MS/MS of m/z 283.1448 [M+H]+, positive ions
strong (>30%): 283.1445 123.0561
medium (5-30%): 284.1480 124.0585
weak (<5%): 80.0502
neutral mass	282.1368
candidate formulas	C9H20ClFN6O (+1.4 ppm), C8H20FN6O2P (+2.1 ppm), C17H18N2O2 (+2.5 ppm), C15H23O3P (-3.4 ppm), C12H18F4N2O (+7.1 ppm); 22 CHNOPSFCl formulas within 10 ppm
formula	C17H18N2O2
fragments	123.0561 C6H7N2O+
groups	amide; benzene ring; pyridine
smiles	O=C(NC1(c2ccccc2)CCOCC1)c1cccnc1
instrument	Bruker timsTOF Pro 2
collision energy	20 eV
ccs	175.6
